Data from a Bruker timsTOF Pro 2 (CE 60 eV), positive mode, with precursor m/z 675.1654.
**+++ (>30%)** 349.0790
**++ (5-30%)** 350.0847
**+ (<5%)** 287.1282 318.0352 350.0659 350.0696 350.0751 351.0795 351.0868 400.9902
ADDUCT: [2M+Na]+
FORMULA: C15H13F3N2O3
